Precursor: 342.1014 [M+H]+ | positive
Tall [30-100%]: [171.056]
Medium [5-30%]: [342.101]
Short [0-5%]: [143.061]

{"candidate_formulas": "C10H14F3N5O5 (-1.7 ppm), C16H21ClNO3P (-1.9 ppm), C9H18F3NO9 (+2.2 ppm), C18H16ClN3O2 (+3.0 ppm), C8H20ClN9S2 (-8.9 ppm); 77 CHNOPSFCl formulas within 10 ppm", "formula": "C18H16ClN3O2", "fragments": "171.056 C10H7N2O+", "groups": "amide, methoxy, benzene ring, pyrazole, aryl chloride", "smiles": "COc1cc(Cl)c(C)cc1NC(=O)c1cccc(-n2cccn2)c1", "instrument": "Bruker timsTOF Pro 2", "collision_energy": "20 eV", "ccs": "184.3"}
